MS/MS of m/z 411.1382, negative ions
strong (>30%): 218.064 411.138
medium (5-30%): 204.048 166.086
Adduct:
[M-H]-
Uncharged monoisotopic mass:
412.1457
Which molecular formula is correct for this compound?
C22H24N2O4S
Peak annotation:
218.064 C12H12NOS-
Substructure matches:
ester; ketone; methoxy; thioether; benzene ring; pyridine
Resolved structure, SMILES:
CCOC(=O)c1c(C)[nH]c(C(=O)CSc2cc(C)c3ccc(OC)cc3n2)c1C
MS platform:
Orbitrap ID-X
CE:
NCE 20%
